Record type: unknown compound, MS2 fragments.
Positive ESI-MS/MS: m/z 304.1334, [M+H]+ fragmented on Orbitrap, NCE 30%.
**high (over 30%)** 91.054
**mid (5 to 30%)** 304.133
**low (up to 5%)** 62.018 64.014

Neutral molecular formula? C20H17NO2. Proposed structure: O=C1CCCc2c1c1ccccc1c(=O)n2Cc1ccccc1.
